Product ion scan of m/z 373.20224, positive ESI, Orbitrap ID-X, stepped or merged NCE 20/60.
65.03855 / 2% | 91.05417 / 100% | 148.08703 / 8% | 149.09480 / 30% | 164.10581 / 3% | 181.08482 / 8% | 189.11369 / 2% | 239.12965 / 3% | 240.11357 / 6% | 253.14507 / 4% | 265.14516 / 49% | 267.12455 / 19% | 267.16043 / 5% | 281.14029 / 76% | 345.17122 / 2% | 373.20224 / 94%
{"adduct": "[M+H]+", "candidate_formulas": "C23H24N4O (-0.1 ppm), C15H25F5N4O (+0.3 ppm), C16H30F2O7 (-2.7 ppm), C13H30FN4O5P (+3.2 ppm); 30 CHNOPSFCl formulas within 5 ppm", "formula": "C23H24N4O", "fragments": "281.14029 C16H17N4O+; 265.14516 C16H17N4+; 91.05417 C7H7+", "diagnostic_ions": "91.05417 = benzyl/tropylium", "smiles": "c1ccc(CNc2nc(N3CCOc4ccccc43)nc3c2CCCC3)cc1"}
